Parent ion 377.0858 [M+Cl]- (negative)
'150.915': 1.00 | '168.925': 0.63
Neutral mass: 342.1162. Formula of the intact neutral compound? C12H22O11. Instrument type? Orbitrap ID-X. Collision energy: 60% (normalized).
